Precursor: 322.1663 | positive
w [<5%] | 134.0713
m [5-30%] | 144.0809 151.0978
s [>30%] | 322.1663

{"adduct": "[M+H]+", "neutral_mass": "321.1590", "candidate_formulas": "C18H19N5O (+0.2 ppm), C14H24FNO6 (+0.8 ppm), C18H27NS2 (+1.7 ppm), C10H23N7O3S (+2.2 ppm), C7H22ClF2N9O (-4.3 ppm); 13 CHNOPSFCl formulas within 5 ppm", "formula": "C18H19N5O", "fragments": "151.0978 C7H11N4+, 144.0809 C10H10N+, 134.0713 C7H8N3+", "groups": "amide; benzene ring; indole; pyrimidine", "smiles": "C1(Nc2ncccn2)CN(C(=O)Cc2cn(C)c3ccccc23)C1", "instrument": "Orbitrap ID-X", "collision_energy": "NCE 15%"}
